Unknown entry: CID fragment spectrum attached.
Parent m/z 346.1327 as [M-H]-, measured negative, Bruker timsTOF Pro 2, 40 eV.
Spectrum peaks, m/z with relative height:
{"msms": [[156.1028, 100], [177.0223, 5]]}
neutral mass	347.1401
formula	C18H22ClN3O2
groups	carboxylic acid, tertiary amine, benzene ring, piperidine, pyrazole, aryl chloride
smiles	CCC1(C(=O)O)CCCN(Cc2c[nH]nc2-c2cccc(Cl)c2)C1
